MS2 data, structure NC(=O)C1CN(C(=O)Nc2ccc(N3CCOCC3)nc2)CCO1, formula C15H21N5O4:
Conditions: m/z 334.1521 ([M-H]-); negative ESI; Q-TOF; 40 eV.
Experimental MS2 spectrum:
72.0084:131[C2H2NO2-] 74.0256:258[C2H4NO2-] 84.0457:23[C4H6NO-] 86.0249:20[C3H4NO2-] 93.0438:45[C5H5N2-] 111.0556:551[C5H7N2O-] 129.0673:999[C5H9N2O2-] 178.0993:265[C9H12N3O-]
Ion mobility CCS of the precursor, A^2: 186.3
